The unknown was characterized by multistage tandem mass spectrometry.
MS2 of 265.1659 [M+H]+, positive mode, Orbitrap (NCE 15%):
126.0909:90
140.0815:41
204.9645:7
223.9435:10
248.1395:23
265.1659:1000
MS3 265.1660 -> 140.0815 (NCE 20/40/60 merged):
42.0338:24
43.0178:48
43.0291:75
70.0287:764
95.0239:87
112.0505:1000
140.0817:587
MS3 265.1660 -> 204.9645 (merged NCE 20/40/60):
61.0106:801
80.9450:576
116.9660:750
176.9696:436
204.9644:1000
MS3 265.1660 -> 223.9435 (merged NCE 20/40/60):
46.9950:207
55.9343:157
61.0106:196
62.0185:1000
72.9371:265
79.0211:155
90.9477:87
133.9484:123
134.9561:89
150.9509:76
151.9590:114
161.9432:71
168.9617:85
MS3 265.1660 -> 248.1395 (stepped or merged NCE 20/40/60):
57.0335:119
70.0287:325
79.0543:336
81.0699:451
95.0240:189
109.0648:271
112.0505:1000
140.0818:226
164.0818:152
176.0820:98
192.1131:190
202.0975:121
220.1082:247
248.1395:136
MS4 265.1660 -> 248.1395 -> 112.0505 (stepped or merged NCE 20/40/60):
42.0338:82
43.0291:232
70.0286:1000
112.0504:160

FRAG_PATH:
C13H21N4O2+ -(C7H11NO)-> C6H10N3O+
C13H21N4O2+ -(H3N)-> C13H18N3O2+ -(C9H12O)-> C4H6N3O+
Question: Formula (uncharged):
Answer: C13H20N4O2
Question: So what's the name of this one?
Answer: 4-[(4-ethoxypyrimidin-2-yl)amino]cyclohexane-1-carboxamide
Question: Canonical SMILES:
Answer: CCOc1ccnc(NC2CCC(C(N)=O)CC2)n1
